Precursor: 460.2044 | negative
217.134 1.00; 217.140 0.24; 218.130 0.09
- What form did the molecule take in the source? [M-H]-
- Provide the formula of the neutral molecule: C27H28FN3O3
- What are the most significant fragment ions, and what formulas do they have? 218.130 C12H16N3O-, 217.134 C13H17N2O-
- What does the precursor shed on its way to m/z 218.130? C15H11FO2
- Structure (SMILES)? c1(Oc2ccccc2CNC(=O)N2CCC(C(=O)NCc3ccccc3)CC2)ccc(F)cc1
- Name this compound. N4-benzyl-N1-{[2-(4-fluorophenoxy)phenyl]methyl}piperidine-1,4-dicarboxamide
- Instrument: Bruker timsTOF Pro 2
- Collision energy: 40 eV
- Collision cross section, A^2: 210.0
